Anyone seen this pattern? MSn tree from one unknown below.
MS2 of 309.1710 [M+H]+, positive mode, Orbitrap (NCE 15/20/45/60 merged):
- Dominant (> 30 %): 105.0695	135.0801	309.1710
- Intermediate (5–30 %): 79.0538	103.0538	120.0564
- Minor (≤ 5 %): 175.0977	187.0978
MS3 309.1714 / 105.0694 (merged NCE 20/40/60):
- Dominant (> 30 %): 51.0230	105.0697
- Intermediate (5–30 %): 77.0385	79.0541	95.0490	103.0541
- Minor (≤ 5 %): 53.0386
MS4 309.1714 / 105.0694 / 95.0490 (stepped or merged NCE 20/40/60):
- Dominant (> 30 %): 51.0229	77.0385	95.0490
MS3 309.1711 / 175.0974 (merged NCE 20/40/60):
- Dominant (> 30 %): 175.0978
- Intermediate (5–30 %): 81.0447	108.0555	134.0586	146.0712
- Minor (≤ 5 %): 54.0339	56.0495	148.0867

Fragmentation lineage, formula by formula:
C18H21N4O+, minus C10H12N4O gives C8H9+
C18H21N4O+, minus C9H10O gives C9H11N4+
From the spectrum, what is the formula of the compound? C18H20N4O. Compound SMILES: COc1cccc(CCNc2nccn3nc(C4CC4)cc23)c1. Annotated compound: 2-cyclopropyl-N-[2-(3-methoxyphenyl)ethyl]pyrazolo[1,5-a]pyrazin-4-amine.
